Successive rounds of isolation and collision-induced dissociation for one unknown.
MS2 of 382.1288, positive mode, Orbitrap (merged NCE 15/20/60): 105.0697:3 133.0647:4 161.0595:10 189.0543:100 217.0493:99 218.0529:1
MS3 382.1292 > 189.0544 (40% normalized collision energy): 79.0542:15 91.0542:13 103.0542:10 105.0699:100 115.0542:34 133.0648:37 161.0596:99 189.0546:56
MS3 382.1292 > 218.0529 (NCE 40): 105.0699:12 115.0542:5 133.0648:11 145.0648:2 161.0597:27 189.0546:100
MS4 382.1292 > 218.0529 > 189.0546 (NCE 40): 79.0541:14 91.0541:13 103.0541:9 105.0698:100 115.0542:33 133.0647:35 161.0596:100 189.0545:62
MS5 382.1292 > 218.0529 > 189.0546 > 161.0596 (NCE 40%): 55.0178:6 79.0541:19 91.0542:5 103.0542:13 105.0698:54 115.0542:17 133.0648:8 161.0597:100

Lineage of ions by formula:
C21H20NO6+ -(C10H11NO3)-> C11H9O3+
{"adduct": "[M+H]+", "formula": "C21H19NO6", "class": "Organic acids and derivatives / Carboxylic acids and derivatives", "smiles": "Cc1c(CC(=O)NC(Cc2ccccc2)C(=O)O)c(=O)oc2cc(O)ccc12", "name": "EiM07-28439"}
